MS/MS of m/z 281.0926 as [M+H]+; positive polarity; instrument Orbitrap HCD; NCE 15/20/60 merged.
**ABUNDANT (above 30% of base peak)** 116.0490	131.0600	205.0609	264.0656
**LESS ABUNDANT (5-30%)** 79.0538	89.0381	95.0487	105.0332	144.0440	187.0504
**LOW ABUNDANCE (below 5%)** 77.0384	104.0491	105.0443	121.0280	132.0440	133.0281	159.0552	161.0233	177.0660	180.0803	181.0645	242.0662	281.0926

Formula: C16H12N2O3
Fragments: 264.0656 C16H10NO3+; 205.0609 C10H9N2O3+; 116.0490 C8H6N+
Neutral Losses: H3N (ammonia) to 264.0656
Diagnostic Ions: 77.0384 = phenyl
Groups: amide, benzene ring
Smiles: NC(=O)c1nc(-c2ccccc2)oc1Oc1ccccc1
